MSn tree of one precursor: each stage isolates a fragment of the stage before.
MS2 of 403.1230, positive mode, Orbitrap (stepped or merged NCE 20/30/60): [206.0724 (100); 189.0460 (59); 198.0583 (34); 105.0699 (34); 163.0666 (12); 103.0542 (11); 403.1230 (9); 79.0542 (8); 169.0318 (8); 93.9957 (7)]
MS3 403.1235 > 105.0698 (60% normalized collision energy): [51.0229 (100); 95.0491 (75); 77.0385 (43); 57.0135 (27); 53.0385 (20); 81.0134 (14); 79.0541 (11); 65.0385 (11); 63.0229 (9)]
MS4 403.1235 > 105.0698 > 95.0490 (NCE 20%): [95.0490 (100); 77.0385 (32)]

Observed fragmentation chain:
C19H20FN4O3S+ -(C11H11FN4O3S)-> C8H9+
{"adduct": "[M+H]+", "formula": "C19H19FN4O3S", "smiles": "CNS(=O)(=O)c1cccc(C(C)NC(=O)c2cn[nH]c2-c2ccccc2F)c1"}
